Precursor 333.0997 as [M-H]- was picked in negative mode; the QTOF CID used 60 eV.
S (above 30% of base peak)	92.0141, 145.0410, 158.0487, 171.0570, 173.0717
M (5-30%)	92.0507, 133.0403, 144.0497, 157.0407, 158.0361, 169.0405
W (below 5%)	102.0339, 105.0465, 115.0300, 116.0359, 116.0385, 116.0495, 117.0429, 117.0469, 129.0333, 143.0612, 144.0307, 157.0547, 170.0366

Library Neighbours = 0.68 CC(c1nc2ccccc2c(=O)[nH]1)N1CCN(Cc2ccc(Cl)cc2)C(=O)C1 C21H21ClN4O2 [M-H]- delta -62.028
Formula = C18H14N4O3
Fragments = 173.0717 C10H9N2O-; 171.0570 C10H7N2O-; 158.0487 C9H6N2O-; 158.0361 C8H4N3O-; 145.0410 C8H5N2O-
Smiles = C#CCNC(=O)c1ccccc1NC(=O)c1cc(-c2ccco2)[nH]n1
